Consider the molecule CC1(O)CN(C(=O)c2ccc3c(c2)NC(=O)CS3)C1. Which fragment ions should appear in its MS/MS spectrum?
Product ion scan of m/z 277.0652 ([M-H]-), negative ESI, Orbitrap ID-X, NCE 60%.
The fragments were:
220.031=10.9 / 191.028=27.1 / 186.044=38.1 / 173.048=14.2 / 164.018=14.2 / 158.025=14.4 / 148.040=14.4 / 140.017=13.6 / 136.022=11.0 / 131.037=10.4 / 57.034=13.8 / 41.998=100.0
